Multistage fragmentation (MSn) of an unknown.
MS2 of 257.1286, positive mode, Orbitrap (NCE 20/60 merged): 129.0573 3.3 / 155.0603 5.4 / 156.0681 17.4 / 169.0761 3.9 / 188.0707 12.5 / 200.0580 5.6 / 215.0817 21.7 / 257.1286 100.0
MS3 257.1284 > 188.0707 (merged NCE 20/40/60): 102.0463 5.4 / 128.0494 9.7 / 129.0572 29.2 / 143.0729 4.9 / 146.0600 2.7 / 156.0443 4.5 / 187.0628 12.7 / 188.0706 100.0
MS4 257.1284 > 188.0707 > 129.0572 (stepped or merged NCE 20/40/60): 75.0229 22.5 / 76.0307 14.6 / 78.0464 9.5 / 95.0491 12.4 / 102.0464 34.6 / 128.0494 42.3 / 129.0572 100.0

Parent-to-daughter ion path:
C15H17N2O2+ -(C4H7N)-> C11H10NO2+ -(C2H3O2)-> C9H7N+
adduct	[M+H]+
formula	C15H16N2O2
smiles	c1cc(C(=O)OC)cc2c(N3CCCC3)ccnc12
